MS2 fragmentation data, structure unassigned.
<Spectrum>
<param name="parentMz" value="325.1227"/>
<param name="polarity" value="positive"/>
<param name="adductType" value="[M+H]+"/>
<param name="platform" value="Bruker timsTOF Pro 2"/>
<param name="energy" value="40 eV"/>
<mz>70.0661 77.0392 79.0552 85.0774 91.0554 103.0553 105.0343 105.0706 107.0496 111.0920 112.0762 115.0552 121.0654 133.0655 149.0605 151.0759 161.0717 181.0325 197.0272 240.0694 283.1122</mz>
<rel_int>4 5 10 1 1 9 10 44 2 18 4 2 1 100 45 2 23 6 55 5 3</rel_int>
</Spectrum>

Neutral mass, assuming [M+H]+: 325.1227 - 1.0073 = 324.1154 Da.
Candidates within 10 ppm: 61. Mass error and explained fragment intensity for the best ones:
C14H18FN4O2P +0.9 ppm, 79%
C15H20N2O4S +3.2 ppm, 92%
C9H21N6O3PS +6.4 ppm, 92%
Tied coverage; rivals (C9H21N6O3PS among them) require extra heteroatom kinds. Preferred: C15H20N2O4S, +3.2 ppm, RDBE 7.
Diagnostic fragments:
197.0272 C9H9O3S+, loss of C6H12N2O
133.0655 C9H9O+, loss of C6H12N2O3S
111.0920 C6H11N2+, loss of C9H10O4S
105.0706 C8H9+, loss of C7H12N2O4S
79.0552 C6H7+, loss of C9H14N2O4S
Cleaved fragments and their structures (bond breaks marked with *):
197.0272 *S(=O)(=O)c1ccc2c(c1)CCCO2
133.0655 *c1ccc2c(c1)CCCO2
Formula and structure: C15H20N2O4S; CC1CC(=O)NCCN1S(=O)(=O)c1ccc2c(c1)CCCO2
